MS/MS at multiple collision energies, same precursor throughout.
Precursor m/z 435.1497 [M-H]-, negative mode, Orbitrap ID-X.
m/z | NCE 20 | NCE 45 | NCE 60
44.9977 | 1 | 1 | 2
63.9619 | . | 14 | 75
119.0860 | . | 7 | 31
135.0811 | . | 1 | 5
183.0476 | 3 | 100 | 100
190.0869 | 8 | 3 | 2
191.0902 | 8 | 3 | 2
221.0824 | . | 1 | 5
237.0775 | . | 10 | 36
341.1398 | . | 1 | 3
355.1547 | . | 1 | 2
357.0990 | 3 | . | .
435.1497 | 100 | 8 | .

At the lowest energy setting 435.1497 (C23H23N4O3S-) is the base peak; at the highest, 183.0476 (C9H11O2S-) is.
- Which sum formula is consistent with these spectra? C23H24N4O3S
- 2D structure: COc1ccc2nc(-c3ccc(C)c(NS(=O)(=O)c4cc(C)c(C)cc4C)c3)cn2n1
